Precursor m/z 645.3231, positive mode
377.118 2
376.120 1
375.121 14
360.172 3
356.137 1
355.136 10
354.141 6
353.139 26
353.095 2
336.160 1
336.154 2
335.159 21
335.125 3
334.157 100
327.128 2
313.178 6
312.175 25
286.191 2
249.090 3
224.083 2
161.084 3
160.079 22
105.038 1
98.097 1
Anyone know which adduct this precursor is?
[2M+Na]+
Q: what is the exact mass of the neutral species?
311.1667
Proposed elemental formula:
C15H25N3O2S
Translate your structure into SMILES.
CC1(C)CN(Cc2noc(C3CCCCC3)n2)CCS1=O
Which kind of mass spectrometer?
Bruker timsTOF Pro 2
Energy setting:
20/40/60 eV combined
CCS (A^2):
241.9
